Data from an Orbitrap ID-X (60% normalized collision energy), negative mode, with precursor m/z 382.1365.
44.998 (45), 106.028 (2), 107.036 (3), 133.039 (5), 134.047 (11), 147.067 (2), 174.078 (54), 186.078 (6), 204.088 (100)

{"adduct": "[M+HCOO]-", "candidate_formulas": "C14H19N5O5 (-1.0 ppm), C10H23F3N3O4P (+1.4 ppm), C9H22F3N5O3S (-3.7 ppm); 25 CHNOPSFCl formulas within 5 ppm", "formula": "C14H19N5O5", "fragments": "186.078 C9H8N5-, 174.078 C8H8N5-, 134.047 C5H4N5-", "class": "Nucleosides, nucleotides, and analogues > Purine nucleosides", "groups": "alcohol, imidazole, pyrimidine", "smiles": "OCC1OC(n2cnc3c(NC4CCOC4)ncnc32)C(O)C1O", "name": "Tecadenoson"}
